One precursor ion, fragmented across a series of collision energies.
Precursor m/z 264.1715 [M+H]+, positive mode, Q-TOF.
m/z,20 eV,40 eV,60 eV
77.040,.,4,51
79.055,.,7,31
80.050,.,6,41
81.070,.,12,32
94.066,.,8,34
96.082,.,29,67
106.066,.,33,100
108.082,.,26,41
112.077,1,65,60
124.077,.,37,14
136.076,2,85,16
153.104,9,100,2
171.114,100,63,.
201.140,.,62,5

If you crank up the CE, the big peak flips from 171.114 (C8H15N2O2+) to 106.066 (C7H8N+).
Peak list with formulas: 201.140 C13H17N2+; 171.114 C8H15N2O2+; 153.104 C8H13N2O+; 136.076 C8H10NO+; 124.077 C7H10NO+; 112.077 C6H10NO+; 108.082 C7H10N+; 106.066 C7H8N+
Molecular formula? C14H21N3O2
Elucidated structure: NC(=O)CC1(O)CCCN(CCc2ccncc2)C1
